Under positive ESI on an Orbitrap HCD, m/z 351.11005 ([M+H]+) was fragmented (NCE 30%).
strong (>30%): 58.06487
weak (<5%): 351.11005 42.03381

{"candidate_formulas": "C19H10N8 (-0.2 ppm), C12H20Cl2N6O2 (+0.8 ppm), C13H17F3N4O2S (+1.0 ppm), C16H22ClF2O2P (+3.9 ppm), C14H20ClFN2O5 (-4.9 ppm); 50 CHNOPSFCl formulas within 5 ppm", "formula": "C13H17F3N4O2S", "fragments": "58.06487 C3H8N+", "rdbe": "6", "smiles": "CN(C)CC(=O)N1CCN(C(=O)c2csc(C(F)(F)F)n2)CC1"}
